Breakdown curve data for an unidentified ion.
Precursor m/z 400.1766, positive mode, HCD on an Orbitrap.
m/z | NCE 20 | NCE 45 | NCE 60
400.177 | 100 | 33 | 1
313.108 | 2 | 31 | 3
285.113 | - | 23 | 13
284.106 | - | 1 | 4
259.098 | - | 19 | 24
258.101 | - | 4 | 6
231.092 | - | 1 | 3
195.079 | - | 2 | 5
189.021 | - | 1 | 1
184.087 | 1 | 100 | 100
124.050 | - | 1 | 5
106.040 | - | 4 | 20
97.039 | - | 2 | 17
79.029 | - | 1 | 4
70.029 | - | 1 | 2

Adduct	[M+H]+
Fragments	313.108 C19H13N4O+, 285.113 C18H13N4+
Formula	C23H21N5O2
Name	N-[3-(MORPHOLINE-4-CARBONYL)PHENYL]-2-PHENYLIMIDAZO[1,2-A]PYRAZIN-3-AMINE
Smiles	C1COCCN1C(=O)c1cccc(Nc2c(-c3ccccc3)nc3cnccn23)c1
